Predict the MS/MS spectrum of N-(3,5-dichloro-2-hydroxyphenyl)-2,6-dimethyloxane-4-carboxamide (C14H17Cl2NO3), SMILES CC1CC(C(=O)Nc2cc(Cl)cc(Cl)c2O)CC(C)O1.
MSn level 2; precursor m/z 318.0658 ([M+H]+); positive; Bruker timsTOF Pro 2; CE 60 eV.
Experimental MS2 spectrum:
m/z 67.055,5 <C5H7+>|76.019,7 <C5H2N+>|79.053,3 <C6H7+>|95.086,8 <C7H11+>|111.995,8 <C5H3ClN+>|120.962,5|132.961,4 <C5H3Cl2+>|147.972,100 <C5H4Cl2N+>|175.967,30 <C6H4Cl2NO+>|180.021,4 <C9H7ClNO+>|187.966,3 <C7H4Cl2NO+>
CCS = 173.3
